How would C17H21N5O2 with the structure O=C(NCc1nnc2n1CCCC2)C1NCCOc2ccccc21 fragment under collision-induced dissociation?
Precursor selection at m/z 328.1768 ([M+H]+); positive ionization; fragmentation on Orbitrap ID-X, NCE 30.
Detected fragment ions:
124.087:32[C6H10N3+] 136.087:81[C7H10N3+] 148.076:442[C9H10NO+] 153.113:999[C7H13N4+] 181.108:70[C8H13N4O+] 187.087:45[C11H11N2O+] 328.177:112[C17H22N5O2+]
